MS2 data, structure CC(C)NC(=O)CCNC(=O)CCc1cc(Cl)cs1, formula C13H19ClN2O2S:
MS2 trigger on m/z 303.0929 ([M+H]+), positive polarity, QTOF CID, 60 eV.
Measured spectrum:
72.045   11
78.941   3
87.000   3
94.996   2
109.011   3
110.018   5
114.091   3
130.972   100
144.988   4
172.983   6
Ion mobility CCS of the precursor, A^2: 165.3
